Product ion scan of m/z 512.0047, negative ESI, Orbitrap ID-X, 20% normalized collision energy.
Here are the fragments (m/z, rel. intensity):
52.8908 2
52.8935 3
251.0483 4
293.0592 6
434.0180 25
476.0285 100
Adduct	[M+Cl]-
Formula	C20H20BrN3O4S
Fragments	476.0285 C20H19BrN3O4S-; 434.0180 C18H17BrN3O3S-
Neutral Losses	ClH (hydrogen chloride) to 476.0285
Rdbe	12
Smiles	CC(=O)Nc1onc(C)c1-c1ccc(C)c(S(=O)(=O)NCc2ccc(Br)cc2)c1
Name	N-[4-(3-{[(4-BROMOPHENYL)METHYL]SULFAMOYL}-4-METHYLPHENYL)-3-METHYL-1,2-OXAZOL-5-YL]ACETAMIDE
